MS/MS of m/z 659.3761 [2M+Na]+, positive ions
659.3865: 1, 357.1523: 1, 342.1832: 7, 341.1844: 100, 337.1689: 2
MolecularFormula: C18H26N2O3
Instrument: Bruker timsTOF Pro 2
CE: 20 eV
Collision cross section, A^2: 257.6
